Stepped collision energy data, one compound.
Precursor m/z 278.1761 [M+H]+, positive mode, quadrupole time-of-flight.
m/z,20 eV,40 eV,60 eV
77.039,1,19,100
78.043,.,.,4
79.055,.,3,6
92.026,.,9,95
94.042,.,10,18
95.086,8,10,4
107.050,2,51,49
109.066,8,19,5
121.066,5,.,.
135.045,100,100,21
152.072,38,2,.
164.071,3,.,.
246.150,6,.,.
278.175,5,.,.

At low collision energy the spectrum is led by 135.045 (C8H7O2+); at high energy, 77.039 (C6H5+) takes over.
Base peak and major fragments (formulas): 152.072 C8H10NO2+, 135.045 C8H7O2+, 109.066 C7H9O+, 107.050 C7H7O+, 94.042 C6H6O+, 92.026 C6H4O+, 77.039 C6H5+
What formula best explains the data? C16H23NO3
SMILES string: C1(CCNC(=O)c2cccc(OC)c2)(COC)CCC1
